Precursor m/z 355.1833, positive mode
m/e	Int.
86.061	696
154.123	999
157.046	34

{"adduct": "[M+H]+", "candidate_formulas": "C18H24F2N2O3 (+1.5 ppm), C15H31ClN2O3S (+4.6 ppm), C18H27FN2O2S (-4.8 ppm), C16H32FO3PS (-9.5 ppm); 50 CHNOPSFCl formulas within 10 ppm", "formula": "C18H24F2N2O3", "fragments": "157.046 C8H7F2O+, 154.123 C9H16NO+, 86.061 C4H8NO+", "smiles": "O=C(NCc1cccc(OC(F)F)c1)C1COCCN1C1CCCC1", "instrument": "Bruker timsTOF Pro 2", "collision_energy": "40 eV", "ccs": "180.7"}
